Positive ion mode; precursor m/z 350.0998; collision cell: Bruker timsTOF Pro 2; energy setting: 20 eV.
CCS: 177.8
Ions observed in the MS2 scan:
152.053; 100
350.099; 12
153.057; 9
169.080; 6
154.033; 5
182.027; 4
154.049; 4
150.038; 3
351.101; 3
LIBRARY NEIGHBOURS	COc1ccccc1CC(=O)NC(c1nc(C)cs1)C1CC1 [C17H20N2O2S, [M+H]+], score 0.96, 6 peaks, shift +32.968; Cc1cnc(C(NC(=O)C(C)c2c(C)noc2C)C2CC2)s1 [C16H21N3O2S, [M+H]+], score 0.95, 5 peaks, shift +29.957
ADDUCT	[M+H]+
CANDIDATE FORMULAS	C9H21Cl2N5O5 (+1.6 ppm), C16H19N3O2S2 (+1.9 ppm), C12H15N9S2 (+9.6 ppm); 95 CHNOPSFCl formulas within 10 ppm
FORMULA	C16H19N3O2S2
GROUPS	amide, thiophene, thiazole
SMILES	Cc1csc(C(NC(=O)C(C)NC(=O)c2cccs2)C2CC2)n1
